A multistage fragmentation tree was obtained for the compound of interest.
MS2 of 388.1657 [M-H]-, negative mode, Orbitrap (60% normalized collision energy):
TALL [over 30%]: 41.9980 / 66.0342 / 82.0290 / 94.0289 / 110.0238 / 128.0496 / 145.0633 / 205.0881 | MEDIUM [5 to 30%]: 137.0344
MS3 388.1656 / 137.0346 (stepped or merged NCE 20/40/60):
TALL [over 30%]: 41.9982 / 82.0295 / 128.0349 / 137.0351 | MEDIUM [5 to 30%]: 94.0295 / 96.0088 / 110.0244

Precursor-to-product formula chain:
C23H22N3O3-, minus C17H17NO gives C6H5N2O2-
Q: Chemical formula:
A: C23H23N3O3
Q: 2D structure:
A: COc1cc(CCC(=O)NCC(c2ccccc2)c2c[nH]c3ccccc23)on1
